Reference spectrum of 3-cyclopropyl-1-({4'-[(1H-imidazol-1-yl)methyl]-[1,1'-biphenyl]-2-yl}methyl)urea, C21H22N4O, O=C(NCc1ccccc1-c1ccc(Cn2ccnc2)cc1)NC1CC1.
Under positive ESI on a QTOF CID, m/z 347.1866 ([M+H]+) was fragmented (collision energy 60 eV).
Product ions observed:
m/z:
115.054 141.070 152.063 153.070 165.071 166.078 177.071 178.078 179.086 189.071 190.077 191.085 202.079 203.086 204.093
norm. int.:
2 9 4 6 61 75 5 100 77 3 4 4 3 13 8
label:
- - [C12H8+] [C12H9+] [C13H9+] [C13H10+] [C14H9+] [C14H10+] [C14H11+] - - - - - -
Ion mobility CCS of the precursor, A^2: 181.7
